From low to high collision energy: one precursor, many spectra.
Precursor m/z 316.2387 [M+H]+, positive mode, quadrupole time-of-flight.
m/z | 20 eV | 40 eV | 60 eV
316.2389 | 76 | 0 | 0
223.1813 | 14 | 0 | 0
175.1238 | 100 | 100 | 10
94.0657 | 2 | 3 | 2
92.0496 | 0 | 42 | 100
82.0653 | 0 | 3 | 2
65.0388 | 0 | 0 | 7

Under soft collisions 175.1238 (C11H15N2+) leads; under hard collisions 92.0496 (C6H6N+) leads.
What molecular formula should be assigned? C19H29N3O
Assigned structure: CCC1(CNC(=O)C2CCCCN2Cc2cccnc2)CCC1
